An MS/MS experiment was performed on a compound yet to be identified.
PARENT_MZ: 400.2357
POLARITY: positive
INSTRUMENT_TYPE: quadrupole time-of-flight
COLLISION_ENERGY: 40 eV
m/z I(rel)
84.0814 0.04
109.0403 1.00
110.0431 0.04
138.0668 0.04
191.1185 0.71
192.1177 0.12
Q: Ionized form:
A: [M+H]+
Q: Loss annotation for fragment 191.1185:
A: C10H15N3O2
Q: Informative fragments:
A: 84.0814 = tetrahydropyridinium (piperidine type)
Q: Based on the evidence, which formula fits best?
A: C21H29N5O3
Q: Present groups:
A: carboxylic acid, amide, piperidine, pyrazole
Q: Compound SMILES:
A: Cc1cc(C(=O)N2CCC(n3ncc(C(=O)O)c3C)CC2)nn1C1CCCCC1
